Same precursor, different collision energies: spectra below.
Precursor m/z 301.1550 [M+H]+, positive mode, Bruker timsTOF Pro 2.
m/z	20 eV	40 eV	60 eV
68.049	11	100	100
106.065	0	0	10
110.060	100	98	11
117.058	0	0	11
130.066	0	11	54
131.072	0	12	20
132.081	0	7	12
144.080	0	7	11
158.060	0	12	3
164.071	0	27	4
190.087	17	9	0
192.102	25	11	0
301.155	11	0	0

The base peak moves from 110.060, C6H8NO+, at the lowest energy to 68.049, C4H6N+, at the highest.
Give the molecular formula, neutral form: C17H20N2O3. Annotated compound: methyl 1-[(3,5-dimethyl-1,2-oxazol-4-yl)methyl]-1,2,3,4-tetrahydroquinoline-5-carboxylate. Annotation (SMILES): COC(=O)c1cccc2c1CCCN2Cc1c(C)noc1C.
